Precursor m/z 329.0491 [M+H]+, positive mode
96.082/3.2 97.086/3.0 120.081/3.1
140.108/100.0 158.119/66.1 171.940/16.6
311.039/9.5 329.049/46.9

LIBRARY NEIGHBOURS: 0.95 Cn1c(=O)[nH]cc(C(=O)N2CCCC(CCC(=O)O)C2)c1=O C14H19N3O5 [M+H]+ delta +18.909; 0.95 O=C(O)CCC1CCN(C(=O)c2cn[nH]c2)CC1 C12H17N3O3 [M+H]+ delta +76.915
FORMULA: C13H17BrN2O3
FRAGMENTS: 311.039 C13H16BrN2O2+, 171.940 C5H3BrNO+, 158.119 C8H16NO2+, 140.108 C8H14NO+, 120.081 C8H10N+, 96.082 C6H10N+
RDBE: 6
SMILES: O=C(O)CCC1CCCN(C(=O)c2cc(Br)c[nH]2)C1
NAME: 3-[1-(4-bromo-1H-pyrrole-2-carbonyl)piperidin-3-yl]propanoic acid
INSTRUMENT: Bruker timsTOF Pro 2
COLLISION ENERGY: 20/40/60 eV combined
CCS: 165.0
